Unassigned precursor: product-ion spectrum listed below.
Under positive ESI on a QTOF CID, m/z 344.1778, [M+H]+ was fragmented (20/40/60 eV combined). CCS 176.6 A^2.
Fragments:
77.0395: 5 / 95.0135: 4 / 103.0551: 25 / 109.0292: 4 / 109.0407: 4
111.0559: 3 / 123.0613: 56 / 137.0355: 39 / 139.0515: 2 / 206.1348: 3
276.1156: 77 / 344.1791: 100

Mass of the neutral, [M+H]+ basis: 344.1778 - 1.0073 = 343.1705 Da
Accurate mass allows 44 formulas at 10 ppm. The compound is C19H22FN3O2 (+2.7 ppm, 10 rings plus double bonds).
How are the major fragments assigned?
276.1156 C14H15FN3O2+, loss of C5H8
137.0355 C6H5N2O2+, loss of C13H18FN
123.0613 C8H8F+, loss of C11H15N3O2
Final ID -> Cn1nc(C(=O)N(CCc2ccc(F)cc2)C2CCCC2)ccc1=O | C19H22FN3O2
